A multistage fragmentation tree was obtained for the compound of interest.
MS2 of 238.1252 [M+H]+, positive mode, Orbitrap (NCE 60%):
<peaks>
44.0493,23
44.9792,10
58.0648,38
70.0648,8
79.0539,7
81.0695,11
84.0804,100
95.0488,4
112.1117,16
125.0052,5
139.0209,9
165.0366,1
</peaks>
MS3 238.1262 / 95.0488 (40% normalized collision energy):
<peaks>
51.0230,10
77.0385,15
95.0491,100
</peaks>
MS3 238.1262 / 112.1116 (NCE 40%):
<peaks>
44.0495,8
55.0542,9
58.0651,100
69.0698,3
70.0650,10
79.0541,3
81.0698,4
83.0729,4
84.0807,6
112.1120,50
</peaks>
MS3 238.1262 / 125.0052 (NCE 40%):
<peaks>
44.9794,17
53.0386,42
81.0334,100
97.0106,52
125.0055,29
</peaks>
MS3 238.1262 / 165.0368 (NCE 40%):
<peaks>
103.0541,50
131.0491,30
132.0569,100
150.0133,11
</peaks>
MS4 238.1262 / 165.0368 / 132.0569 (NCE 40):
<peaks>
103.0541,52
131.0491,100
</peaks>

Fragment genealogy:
C13H20NOS+, minus C7H13NS gives C6H7O+
C13H20NOS+, minus C6H6OS gives C7H14N+
C13H20NOS+, minus C7H15N gives C6H5OS+
C13H20NOS+, minus C4H11N gives C9H9OS+, minus HS gives C9H8O+
FORMULA: C13H19NOS
CLASS: Organosulfur compounds > Thioethers > Aryl thioethers
SMILES: CN1CCCC1CCSc1ccc(O)cc1
